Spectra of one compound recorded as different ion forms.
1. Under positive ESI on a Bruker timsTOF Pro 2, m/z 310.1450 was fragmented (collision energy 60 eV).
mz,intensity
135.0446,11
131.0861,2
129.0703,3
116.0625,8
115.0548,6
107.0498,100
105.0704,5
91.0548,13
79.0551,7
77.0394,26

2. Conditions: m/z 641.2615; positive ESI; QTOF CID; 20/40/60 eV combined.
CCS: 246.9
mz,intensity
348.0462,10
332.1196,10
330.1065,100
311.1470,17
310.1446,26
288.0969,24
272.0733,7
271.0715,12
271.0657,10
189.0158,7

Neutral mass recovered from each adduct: 309.1377 from 310.1450 as [M+H]+; 309.1361 from 641.2615 as [2M+Na]+.
Formula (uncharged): C19H19NO3
Deduced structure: Cc1cccc(C2(C(=O)NCc3ccc(C(=O)O)cc3)CC2)c1
